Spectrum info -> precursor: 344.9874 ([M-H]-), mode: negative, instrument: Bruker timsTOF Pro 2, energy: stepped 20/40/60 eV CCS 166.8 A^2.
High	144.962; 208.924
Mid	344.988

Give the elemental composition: C13H12Cl2N2O3S. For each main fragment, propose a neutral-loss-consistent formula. 208.924 C6H3Cl2O2S-, 144.962 C6H3Cl2-. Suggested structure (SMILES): Cc1noc(C2CC2)c1NS(=O)(=O)c1cccc(Cl)c1Cl. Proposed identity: 2,3-dichloro-N-(5-cyclopropyl-3-methyl-1,2-oxazol-4-yl)benzene-1-sulfonamide.
